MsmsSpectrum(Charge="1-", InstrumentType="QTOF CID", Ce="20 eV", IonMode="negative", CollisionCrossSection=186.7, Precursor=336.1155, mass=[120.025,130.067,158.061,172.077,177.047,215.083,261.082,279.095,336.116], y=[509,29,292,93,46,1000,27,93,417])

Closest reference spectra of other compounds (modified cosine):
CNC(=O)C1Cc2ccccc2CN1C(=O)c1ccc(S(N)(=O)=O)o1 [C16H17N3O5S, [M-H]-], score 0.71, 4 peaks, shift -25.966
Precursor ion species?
[M-H]-
Assigned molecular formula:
C19H16FN3O2
Which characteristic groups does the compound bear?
amide, nitrile, benzene ring, aryl fluoride
Elucidated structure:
CNC(=O)C1Cc2ccccc2CN1C(=O)c1ccc(F)c(C#N)c1
